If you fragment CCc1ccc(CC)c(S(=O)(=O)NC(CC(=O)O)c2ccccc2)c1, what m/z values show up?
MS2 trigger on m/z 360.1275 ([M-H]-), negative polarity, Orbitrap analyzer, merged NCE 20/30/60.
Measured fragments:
59.0132 35 C2H3O2-
61.9700 33 NOS-
63.9618 49 O2S-
78.9727 100 HNO2S-
79.9805 174 H2NO2S-
148.1125 28
197.0632 192 C10H13O2S-
212.0741 999 C10H14NO2S-
360.1261 84 C19H22NO4S-
